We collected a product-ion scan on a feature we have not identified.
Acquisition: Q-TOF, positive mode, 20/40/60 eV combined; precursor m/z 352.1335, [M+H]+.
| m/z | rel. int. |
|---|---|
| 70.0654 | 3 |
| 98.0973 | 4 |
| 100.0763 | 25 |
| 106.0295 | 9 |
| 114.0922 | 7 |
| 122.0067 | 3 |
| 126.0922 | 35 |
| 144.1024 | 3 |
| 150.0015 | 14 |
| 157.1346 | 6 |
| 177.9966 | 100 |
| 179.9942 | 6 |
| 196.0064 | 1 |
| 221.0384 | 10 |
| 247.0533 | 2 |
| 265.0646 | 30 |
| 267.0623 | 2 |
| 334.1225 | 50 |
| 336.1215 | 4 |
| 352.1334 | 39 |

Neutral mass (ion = [M+H]+): 352.1335 - 1.0073 = 351.1262 Da.
Within 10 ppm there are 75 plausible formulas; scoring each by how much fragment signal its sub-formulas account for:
C10H20F3N3O7 +2.5 ppm, 68%
C16H21N3O4S +2.7 ppm, 96%
C14H18FN7OS -4.4 ppm, 70%
Formula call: C16H21N3O4S | +2.7 ppm | RDBE 8
Consistent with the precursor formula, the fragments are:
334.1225 C16H20N3O3S+, loss of water (H2O)
265.0646 C12H13N2O3S+, loss of morpholine (C4H9NO)
221.0384 C10H9N2O2S+, loss of C6H13NO2
177.9966 C8H4NO2S+, loss of C8H18N2O2
150.0015 C7H4NOS+, loss of C9H18N2O3
126.0922 C7H12NO+, loss of C9H10N2O3S
100.0763 C5H10NO+, loss of C11H12N2O3S; methylene-morpholinium
Candidate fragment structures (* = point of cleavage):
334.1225 *C(CN1CCOCC1)CN(C)C(=O)c1csc(-c2ccoc2)n1
265.0646 *CC(O)CN(C)C(=O)c1csc(-c2ccoc2)n1
221.0384 *CN(C)C(=O)c1csc(-c2ccoc2)n1
177.9966 *C(=O)c1csc(-c2ccoc2)n1
ID: CN(CC(O)CN1CCOCC1)C(=O)c1csc(-c2ccoc2)n1  FORMULA: C16H21N3O4S
